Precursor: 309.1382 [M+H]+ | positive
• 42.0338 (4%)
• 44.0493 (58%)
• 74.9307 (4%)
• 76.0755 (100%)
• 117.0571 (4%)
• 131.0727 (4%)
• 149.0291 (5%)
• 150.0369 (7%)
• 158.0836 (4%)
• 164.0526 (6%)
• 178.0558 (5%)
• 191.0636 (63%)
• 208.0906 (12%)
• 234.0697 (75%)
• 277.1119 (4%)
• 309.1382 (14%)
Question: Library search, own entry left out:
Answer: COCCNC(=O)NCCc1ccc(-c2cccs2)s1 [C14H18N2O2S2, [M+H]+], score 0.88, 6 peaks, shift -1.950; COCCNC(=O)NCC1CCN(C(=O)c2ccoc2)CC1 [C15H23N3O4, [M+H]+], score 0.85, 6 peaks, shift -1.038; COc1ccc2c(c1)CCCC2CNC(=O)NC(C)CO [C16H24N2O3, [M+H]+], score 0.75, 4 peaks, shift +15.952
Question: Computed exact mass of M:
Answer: 308.1307
Question: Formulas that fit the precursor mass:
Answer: C14H20N4O2S (+0.7 ppm), C11H21FN4O3S (-3.0 ppm), C12H25N2O3PS (-4.6 ppm); 16 CHNOPSFCl formulas within 5 ppm
Question: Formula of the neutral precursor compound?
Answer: C14H20N4O2S
Question: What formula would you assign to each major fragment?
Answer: 234.0697 C11H12N3OS+, 208.0906 C10H14N3S+, 191.0636 C10H11N2S+, 76.0755 C3H10NO+, 44.0493 C2H6N+
Question: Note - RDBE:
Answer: 7
Question: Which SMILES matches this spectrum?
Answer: COCCNC(=O)NCCc1ccc(-c2cnn(C)c2)s1
Question: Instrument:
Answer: Orbitrap ID-X, MSn scans merged into one pseudo-MS2
Question: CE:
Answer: stepped or merged NCE 15/20/30/40/60
